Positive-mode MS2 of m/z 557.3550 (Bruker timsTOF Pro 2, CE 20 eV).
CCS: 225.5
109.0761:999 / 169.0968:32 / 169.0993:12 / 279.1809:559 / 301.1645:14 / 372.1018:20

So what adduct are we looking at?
[2M+H]+
Mass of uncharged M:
278.1743
Identify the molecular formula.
C14H22N4O2
Major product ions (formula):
279.1809 C14H23N4O2+; 169.0968 C8H13N2O2+; 109.0761 C6H9N2+
Give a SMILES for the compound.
CCn1cc(CN(C(=O)C2CCNC2=O)C(C)C)cn1
